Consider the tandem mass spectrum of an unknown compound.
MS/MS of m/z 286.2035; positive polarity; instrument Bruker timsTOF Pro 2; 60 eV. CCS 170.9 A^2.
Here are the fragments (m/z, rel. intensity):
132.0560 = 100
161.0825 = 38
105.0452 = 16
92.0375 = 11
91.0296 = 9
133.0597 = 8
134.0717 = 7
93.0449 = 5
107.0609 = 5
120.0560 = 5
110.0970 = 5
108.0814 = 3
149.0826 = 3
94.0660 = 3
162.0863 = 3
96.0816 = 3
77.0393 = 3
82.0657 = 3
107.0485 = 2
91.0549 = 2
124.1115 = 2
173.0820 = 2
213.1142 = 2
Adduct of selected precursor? [M+H]+
Neutral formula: C16H23N5
Can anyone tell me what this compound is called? 7-methyl-2-{2-methyl-7H-pyrrolo[2,3-d]pyrimidin-4-yl}-2,7-diazaspiro[4.5]decane
Tentative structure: Cc1nc(N2CCC3(CCCN(C)C3)C2)c2cc[nH]c2n1
